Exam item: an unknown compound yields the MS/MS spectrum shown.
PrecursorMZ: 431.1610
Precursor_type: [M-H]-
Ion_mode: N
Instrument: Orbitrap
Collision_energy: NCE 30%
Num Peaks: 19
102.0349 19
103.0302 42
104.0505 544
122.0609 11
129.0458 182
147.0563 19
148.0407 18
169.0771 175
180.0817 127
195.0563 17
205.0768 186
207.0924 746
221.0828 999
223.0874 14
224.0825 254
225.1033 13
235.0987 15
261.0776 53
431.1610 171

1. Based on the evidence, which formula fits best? C26H20N6O
2. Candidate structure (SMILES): c1cccc(-c2ccc(NC(=O)Cn3nnc(-c4ccncc4)c3-c3ccccc3)nc2)c1
3. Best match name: IWP-O1
